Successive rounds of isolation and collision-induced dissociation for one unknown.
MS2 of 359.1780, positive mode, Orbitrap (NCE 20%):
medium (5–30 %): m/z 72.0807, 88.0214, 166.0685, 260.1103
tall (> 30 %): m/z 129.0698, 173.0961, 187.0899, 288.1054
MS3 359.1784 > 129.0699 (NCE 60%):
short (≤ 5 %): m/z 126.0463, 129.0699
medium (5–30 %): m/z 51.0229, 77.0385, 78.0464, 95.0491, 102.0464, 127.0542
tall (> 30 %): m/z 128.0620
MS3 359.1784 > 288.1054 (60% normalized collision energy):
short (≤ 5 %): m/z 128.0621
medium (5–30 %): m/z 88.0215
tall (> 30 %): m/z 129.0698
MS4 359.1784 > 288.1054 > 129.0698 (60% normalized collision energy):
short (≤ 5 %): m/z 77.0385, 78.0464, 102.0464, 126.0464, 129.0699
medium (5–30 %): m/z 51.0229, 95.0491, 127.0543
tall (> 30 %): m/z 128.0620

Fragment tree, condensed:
C20H27N2O2S+ -(C10H18N2O2S)-> C10H9+
C20H27N2O2S+ -(C4H9N)-> C16H18NO2S+ -(C6H9NO2S)-> C10H9+
- Ion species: [M+H]+
- Deduce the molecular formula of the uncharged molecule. C20H26N2O2S
- Can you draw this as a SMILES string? O=C(C1CSCN1C(=O)CC1CCc2ccccc2C1)N1CCCC1
